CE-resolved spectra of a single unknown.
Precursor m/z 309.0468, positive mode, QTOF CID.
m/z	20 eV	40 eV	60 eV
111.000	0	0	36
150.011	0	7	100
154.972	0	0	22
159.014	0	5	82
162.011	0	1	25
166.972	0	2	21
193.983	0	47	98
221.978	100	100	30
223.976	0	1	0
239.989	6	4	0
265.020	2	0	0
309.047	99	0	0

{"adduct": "[M+H]+", "formula": "C14H13ClN2O2S", "smiles": "c1(C(=O)N2CCOCC2)csc(-c2cccc(Cl)c2)n1"}
